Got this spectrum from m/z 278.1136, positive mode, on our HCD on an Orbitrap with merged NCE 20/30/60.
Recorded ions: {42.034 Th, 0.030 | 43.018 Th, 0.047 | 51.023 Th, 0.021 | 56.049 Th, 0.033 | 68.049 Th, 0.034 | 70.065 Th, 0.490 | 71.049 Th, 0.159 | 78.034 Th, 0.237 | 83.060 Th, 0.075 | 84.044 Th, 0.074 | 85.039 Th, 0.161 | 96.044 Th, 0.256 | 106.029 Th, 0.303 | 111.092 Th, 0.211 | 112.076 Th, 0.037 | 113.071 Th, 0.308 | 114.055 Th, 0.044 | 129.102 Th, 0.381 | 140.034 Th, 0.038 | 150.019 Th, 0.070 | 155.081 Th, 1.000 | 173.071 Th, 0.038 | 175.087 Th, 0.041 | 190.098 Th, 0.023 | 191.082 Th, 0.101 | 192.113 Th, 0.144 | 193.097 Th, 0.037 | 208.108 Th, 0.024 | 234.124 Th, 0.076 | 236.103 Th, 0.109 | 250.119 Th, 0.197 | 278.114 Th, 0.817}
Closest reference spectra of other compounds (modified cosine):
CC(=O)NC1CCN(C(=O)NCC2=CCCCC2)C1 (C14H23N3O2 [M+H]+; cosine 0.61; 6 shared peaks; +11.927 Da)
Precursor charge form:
[M+H]+
Molecule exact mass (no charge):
277.1063
Deduce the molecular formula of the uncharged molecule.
C13H15N3O4
What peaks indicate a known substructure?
70.065 = pyrrolinium (proline/pyrrolidine immonium)
Rings/DBs:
8
Which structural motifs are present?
carboxylic acid; amide; pyridine; pyrrolidine
Proposed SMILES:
CC(=O)NC1CCN(C(=O)c2ccc(C(=O)O)nc2)C1
